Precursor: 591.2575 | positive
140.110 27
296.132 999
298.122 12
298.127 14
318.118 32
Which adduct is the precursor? [2M+H]+. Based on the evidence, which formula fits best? C15H21NO3S. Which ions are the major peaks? 296.132 C15H22NO3S+. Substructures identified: carboxylic acid; amide; piperidine; thiophene. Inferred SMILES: Cc1ccc(CC(=O)N2CCCCC2CCC(=O)O)s1. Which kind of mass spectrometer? Bruker timsTOF Pro 2. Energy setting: 20 eV. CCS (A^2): 229.9.
